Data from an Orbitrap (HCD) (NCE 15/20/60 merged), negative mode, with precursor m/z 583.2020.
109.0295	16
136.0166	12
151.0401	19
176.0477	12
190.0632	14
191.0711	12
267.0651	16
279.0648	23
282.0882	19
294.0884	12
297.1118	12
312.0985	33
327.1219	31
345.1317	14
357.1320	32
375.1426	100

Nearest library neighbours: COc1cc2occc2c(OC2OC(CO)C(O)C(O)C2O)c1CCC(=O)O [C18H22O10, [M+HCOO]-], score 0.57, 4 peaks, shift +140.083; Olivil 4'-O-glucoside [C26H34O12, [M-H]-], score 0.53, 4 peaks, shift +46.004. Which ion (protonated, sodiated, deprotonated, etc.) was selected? [M+HCOO]-. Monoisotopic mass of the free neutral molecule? 538.2050. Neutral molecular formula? C26H34O12. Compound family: Lignan glycosides. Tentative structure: COc1cc(C(O)C2COC(c3ccc(OC4OC(CO)C(O)C(O)C4O)c(OC)c3)C2CO)ccc1O. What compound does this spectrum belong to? challenge-125. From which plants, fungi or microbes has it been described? Saussurea laniceps.
